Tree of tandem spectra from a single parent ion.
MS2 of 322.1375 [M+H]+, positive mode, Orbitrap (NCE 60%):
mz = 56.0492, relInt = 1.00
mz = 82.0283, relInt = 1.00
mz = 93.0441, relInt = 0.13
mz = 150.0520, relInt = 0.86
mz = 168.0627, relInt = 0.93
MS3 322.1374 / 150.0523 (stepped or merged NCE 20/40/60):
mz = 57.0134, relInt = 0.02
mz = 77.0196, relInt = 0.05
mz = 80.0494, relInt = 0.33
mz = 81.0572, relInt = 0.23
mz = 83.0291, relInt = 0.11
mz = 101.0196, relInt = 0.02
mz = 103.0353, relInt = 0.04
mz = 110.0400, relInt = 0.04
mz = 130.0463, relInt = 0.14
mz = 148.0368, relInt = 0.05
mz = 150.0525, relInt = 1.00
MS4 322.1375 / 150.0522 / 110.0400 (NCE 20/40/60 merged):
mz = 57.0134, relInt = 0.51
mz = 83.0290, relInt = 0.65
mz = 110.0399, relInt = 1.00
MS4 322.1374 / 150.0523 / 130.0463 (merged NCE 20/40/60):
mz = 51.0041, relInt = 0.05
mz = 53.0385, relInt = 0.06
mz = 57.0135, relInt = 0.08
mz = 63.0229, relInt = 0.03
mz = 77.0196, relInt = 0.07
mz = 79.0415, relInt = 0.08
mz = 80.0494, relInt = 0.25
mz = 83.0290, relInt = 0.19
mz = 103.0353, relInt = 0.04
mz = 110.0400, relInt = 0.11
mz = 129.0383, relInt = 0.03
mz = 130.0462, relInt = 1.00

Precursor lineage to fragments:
C13H19F3N3O3+, minus C7H12N2O3 gives C6H7F3N+, minus F2H2 gives C6H5FN+
C13H19F3N3O3+, minus C7H12N2O3 gives C6H7F3N+, minus FH gives C6H6F2N+
- Chemical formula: C13H18F3N3O3
- Structure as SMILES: COCc1nc(OC)cc(N2CCC(O)(C(F)(F)F)CC2)n1
